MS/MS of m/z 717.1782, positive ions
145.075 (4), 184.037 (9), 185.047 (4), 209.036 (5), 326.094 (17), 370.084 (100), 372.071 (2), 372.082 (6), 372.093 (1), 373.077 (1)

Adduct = [2M+Na]+
Neutral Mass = 347.0940
Formula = C16H17N3O4S
Smiles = O=C(O)c1cccc2c1N(S(=O)(=O)c1cn3c(n1)CCCC3)CC2
Instrument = Bruker timsTOF Pro 2
Collision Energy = 40 eV
Ccs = 251.4
